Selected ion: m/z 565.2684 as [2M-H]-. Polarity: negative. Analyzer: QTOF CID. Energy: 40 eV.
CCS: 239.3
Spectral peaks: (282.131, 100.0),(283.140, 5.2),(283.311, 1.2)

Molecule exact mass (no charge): 283.1384. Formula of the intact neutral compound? C15H19F2NO2. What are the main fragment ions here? 282.131 C15H18F2NO2-.
